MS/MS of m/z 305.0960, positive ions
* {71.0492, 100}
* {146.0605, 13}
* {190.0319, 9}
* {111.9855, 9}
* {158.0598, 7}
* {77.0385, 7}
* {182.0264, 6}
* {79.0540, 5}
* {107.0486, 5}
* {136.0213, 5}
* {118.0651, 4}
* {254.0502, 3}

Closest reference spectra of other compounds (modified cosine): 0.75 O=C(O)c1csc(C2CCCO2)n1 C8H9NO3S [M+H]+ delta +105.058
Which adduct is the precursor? [M+H]+
Write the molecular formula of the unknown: C15H16N2O3S
Key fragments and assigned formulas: 182.0264 C8H8NO2S+; 136.0213 C7H6NS+; 118.0651 C8H8N+; 111.9855 C4H2NOS+; 107.0486 C7H7O+; 79.0540 C6H7+; 77.0385 C6H5+; 71.0492 C4H7O+
Which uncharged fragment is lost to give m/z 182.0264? C7H9NO
What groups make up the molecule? amide; phenol; benzene ring; thiazole
Identify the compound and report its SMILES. Cc1cccc(O)c1NC(=O)c1csc(C2CCCO2)n1
Identity: N-(2-hydroxy-6-methylphenyl)-2-(oxolan-2-yl)-1,3-thiazole-4-carboxamide
Which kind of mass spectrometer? Bruker timsTOF Pro 2
Collision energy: 60 eV
Collision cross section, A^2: 169.2
